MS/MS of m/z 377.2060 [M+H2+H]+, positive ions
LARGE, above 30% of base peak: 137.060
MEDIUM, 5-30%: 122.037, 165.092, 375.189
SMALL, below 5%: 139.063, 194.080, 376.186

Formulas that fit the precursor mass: C19H29F2O3P (+2.2 ppm), C18H25F3N2O3 (+3.6 ppm), C20H32ClFOS (-4.2 ppm), C13H28F2N4O4S (+8.4 ppm); 72 CHNOPSFCl formulas within 10 ppm
Write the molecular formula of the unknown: C18H25F3N2O3
SMILES: CCOc1ccc(CNC(=O)C2CCN(CC(F)(F)F)CC2)cc1OC
Instrument: Bruker timsTOF Pro 2
Which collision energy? 40 eV
